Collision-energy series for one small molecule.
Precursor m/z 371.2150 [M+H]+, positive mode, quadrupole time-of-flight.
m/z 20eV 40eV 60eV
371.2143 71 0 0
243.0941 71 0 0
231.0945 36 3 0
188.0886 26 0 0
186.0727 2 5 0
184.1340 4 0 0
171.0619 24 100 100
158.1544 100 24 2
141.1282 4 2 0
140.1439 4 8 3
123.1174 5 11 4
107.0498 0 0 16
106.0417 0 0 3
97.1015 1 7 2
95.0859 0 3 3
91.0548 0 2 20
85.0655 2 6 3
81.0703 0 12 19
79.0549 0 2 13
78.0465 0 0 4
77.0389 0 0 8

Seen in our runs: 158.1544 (C9H20NO+) tops the low-energy scan, 171.0619 (C9H9F2O+) tops the high-energy scan.
1. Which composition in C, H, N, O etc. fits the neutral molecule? C19H28F2N2O3
2. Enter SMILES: CC(C)(C)C1OCCC1CNC(=O)NCc1cccc(OCC(F)F)c1
